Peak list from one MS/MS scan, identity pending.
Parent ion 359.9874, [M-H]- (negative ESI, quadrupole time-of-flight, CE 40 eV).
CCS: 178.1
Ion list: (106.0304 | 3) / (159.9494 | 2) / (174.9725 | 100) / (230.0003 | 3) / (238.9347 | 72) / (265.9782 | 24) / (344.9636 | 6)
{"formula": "C14H13Cl2NO4S", "smiles": "COc1ccc(NS(=O)(=O)c2cc(Cl)c(OC)cc2Cl)cc1", "name": "2,5-dichloro-4-methoxy-N-(4-methoxyphenyl)benzene-1-sulfonamide"}
